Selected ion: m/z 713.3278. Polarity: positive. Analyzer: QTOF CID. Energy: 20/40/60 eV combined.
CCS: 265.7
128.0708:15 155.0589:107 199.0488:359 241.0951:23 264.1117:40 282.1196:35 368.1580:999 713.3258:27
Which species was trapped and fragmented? [2M+Na]+. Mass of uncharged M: 345.1689. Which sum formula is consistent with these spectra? C18H23N3O4. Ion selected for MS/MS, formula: C36H46N6NaO8+. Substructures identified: ester, carbamate, pyridine, piperidine, imidazole. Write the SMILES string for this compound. Cc1cccc2nc(C(=O)OC3CCN(C(=O)OC(C)C)CC3)cn12.
